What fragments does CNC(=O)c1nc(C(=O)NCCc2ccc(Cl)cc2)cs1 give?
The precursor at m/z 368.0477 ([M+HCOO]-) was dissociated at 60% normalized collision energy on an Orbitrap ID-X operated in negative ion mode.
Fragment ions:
44.9976 [100]
50.0030 [22] (C3N-)
83.9907 [26] (C3H2NS-)
126.9964 [9]
265.0197 [2] (C12H10ClN2OS-)
